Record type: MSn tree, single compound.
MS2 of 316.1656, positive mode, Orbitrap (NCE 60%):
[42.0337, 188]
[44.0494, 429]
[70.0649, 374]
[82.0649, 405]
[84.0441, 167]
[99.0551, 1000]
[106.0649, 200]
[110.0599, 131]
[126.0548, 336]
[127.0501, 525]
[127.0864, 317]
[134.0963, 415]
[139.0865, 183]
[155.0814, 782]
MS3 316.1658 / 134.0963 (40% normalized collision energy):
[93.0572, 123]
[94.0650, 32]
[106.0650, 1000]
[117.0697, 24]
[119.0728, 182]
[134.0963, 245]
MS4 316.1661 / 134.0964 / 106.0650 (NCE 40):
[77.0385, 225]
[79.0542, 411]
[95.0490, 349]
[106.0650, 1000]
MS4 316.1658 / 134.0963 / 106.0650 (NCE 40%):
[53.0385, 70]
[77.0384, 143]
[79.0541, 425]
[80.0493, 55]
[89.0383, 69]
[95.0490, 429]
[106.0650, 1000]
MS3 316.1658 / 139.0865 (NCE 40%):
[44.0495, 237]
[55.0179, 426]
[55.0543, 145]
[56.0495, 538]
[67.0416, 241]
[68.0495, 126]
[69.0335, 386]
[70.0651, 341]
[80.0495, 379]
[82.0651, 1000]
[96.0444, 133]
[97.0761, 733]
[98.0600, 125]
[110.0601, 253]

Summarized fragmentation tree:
C17H22N3O3+, minus C8H10N2O3 gives C9H12N+, minus C2H4 gives C7H8N+
C17H22N3O3+, minus C8H10N2O3 gives C9H12N+, minus C2H4 gives C7H8N+
C17H22N3O3+, minus C10H11NO2 gives C7H11N2O+
Adduct	[M+H]+
Formula	C17H21N3O3
Smiles	c1ccc2c(c1)N(C(=O)CCCN1C(=O)CN(C)C1=O)C(C)C2
